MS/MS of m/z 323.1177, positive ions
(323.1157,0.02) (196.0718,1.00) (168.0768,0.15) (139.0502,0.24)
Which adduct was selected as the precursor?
[M+H]+
Determine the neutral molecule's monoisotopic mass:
322.1100
Identify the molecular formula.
C14H18N4O3S
What's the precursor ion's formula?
C14H19N4O3S+
Major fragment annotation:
196.0718 C8H10N3O3+; 168.0768 C7H10N3O2+; 139.0502 C6H7N2O2+
Groups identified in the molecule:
amide; methoxy; thiophene; pyrazole
Canonical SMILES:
COc1nn(C)cc1C(=O)NCC(=O)NCCc1cccs1
Instrument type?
Orbitrap ID-X
Energy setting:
15% (normalized)
